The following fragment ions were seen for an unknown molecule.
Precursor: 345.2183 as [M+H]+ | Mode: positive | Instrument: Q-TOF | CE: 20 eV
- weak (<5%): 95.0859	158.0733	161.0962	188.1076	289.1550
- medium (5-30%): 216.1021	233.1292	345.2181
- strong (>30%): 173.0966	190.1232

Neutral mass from [M+H]+: 345.2183 - 1.0073 = 344.2110 Da.
Searched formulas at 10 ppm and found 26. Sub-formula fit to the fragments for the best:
C11H30FN6O3P +2.7 ppm, 96%
C20H28N2O3 +3.0 ppm, 100%
C10H26F2N8O3 +4.2 ppm, 78%
C17H30ClFN4 -9.5 ppm, 77%
Selected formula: C20H28N2O3 (error +3.0 ppm, RDBE 8).
Assigned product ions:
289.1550 C16H21N2O3+, loss of C4H8
233.1292 C13H17N2O2+, loss of C7H12O
216.1021 C13H14NO2+, loss of C7H15NO
190.1232 C12H16NO+, loss of C8H13NO2
188.1076 C12H14NO+, loss of C8H15NO2
173.0966 C12H13O+, loss of C8H16N2O2
Each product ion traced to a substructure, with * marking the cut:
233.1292 *NC(=O)N1Cc2ccc(OC)cc2C2(CC2)C1
216.1021 *C(=O)N1Cc2ccc(OC)cc2C2(CC2)C1
190.1232 *N1Cc2ccc(OC)cc2C2(CC2)C1
188.1076 *N1Cc2ccc(OC)cc2C2(CC2)C1
The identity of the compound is C1CC12CN(C(=O)NC1CCOC(CC)C1)Cc1ccc(OC)cc12, formula C20H28N2O3.
